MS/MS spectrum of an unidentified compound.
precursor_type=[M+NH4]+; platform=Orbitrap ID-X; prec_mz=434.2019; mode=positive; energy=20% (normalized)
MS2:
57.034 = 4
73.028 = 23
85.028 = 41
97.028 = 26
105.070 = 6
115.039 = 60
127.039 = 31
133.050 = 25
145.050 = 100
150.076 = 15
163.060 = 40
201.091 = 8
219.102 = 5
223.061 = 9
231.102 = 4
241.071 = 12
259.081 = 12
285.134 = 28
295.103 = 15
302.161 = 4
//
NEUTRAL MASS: 416.1682
FORMULA: C19H28O10
CLASS: Organic oxygen compounds > Organooxygen compounds > Carbohydrates and carbohydrate conjugates
NAME: Phenethyl 2-O-(beta-D-xylopyranosyl)-beta-D-glucopyranoside
SMILES: c1cccc(CCOC2OC(CO)C(O)C(O)C2OC2OCC(O)C(O)C2O)c1
